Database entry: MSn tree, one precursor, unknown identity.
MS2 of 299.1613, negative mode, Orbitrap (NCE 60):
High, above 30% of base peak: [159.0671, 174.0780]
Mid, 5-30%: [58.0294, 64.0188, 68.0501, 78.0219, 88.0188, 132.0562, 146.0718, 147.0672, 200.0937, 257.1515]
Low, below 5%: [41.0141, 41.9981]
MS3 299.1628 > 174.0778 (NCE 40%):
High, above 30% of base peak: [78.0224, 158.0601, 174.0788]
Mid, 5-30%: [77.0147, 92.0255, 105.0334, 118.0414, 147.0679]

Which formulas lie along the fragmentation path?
C15H19N6O- -(C7H11NO)-> C8H8N5-
Q: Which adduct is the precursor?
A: [M-H]-
Q: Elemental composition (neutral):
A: C15H20N6O
Q: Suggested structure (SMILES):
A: CC(=O)N1CCC(Nc2ccc3nnc(C4CC4)n3n2)CC1
